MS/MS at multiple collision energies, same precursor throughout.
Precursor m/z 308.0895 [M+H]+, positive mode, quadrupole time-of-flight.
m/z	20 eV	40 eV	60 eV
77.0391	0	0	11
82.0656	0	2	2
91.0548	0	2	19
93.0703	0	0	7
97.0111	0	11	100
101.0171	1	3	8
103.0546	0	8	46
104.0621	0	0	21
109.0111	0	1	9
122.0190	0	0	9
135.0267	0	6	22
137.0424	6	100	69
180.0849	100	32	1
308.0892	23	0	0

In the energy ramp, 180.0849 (C10H14NS+) starts as the base peak and 97.0111 (C5H5S+) ends as it.
{"formula": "C14H17N3OS2", "smiles": "CC(C(=O)Nc1nccs1)N1CCCC1c1ccsc1"}
